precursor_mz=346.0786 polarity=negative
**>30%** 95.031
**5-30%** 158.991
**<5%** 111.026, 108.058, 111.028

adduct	[M-H]-
neutral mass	347.0852
formula	C15H14FN5O2S
precursor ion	C15H13FN5O2S-
fragments	95.031 C6H4F-
smiles	c1cc(C)nnc1-n1nc(C)cc1NS(=O)(=O)c1ccc(F)cc1
instrument	Bruker timsTOF Pro 2
collision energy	60 eV
ccs	180.5
